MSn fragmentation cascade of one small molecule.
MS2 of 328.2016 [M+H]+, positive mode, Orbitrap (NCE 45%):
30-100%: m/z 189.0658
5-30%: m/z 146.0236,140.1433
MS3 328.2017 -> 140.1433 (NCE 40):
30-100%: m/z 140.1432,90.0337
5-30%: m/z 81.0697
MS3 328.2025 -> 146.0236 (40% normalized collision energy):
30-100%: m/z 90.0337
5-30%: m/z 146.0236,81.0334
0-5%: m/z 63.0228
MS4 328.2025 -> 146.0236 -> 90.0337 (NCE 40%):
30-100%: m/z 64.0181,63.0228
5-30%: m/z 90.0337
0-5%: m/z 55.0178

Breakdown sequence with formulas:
C19H26N3O2+ -(C10H8N2O2)-> C9H18N+
Q: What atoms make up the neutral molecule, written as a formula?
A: C19H25N3O2
Q: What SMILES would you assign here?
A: O=c1c2ccccc2nc(N2CCC3CCCCC3C2)n1CCO
Q: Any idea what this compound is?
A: 2-(decahydroisoquinolin-2-yl)-3-(2-hydroxyethyl)-3,4-dihydroquinazolin-4-one
